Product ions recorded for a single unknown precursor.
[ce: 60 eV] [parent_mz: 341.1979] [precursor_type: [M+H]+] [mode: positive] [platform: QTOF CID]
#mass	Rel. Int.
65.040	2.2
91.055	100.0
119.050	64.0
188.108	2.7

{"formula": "C19H24N4O2", "smiles": "CCOc1cc(N2CCN(C(=O)c3ccc(C)cc3)CC2)nc(C)n1"}
